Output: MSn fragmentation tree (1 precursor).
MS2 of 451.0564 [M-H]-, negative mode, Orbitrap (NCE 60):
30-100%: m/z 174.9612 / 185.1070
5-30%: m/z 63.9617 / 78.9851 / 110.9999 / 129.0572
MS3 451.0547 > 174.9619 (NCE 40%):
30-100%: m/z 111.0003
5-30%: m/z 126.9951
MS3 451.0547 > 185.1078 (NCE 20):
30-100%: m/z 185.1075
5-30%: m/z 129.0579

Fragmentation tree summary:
C20H20ClN2O4S2- -(C14H16N2O2S)-> C6H4ClO2S-
C20H20ClN2O4S2- -(C8H7ClO4S2)-> C12H13N2-
{"formula": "C20H21ClN2O4S2", "smiles": "O=S1(=O)CC(NCCc2c[nH]c3ccccc23)C(S(=O)(=O)c2ccc(Cl)cc2)C1"}
